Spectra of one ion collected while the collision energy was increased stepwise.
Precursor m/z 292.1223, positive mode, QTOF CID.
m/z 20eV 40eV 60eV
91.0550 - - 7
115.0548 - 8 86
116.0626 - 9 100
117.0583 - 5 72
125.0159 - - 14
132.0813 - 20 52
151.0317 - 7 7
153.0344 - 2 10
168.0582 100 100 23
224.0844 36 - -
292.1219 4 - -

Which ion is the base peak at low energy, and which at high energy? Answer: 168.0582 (C9H11ClN+) and 116.0626 (C9H8+), respectively.
Adduct	[M+H]+
Fragments	224.0844 C12H15ClNO+; 168.0582 C9H11ClN+; 132.0813 C9H10N+; 125.0159 C7H6Cl+; 116.0626 C9H8+; 115.0548 C9H7+
Formula	C15H18ClN3O
Smiles	CCC(=O)NC(C)C(c1ccccc1Cl)n1cccn1
Name	N-[1-(2-chlorophenyl)-1-(1H-pyrazol-1-yl)propan-2-yl]propanamide
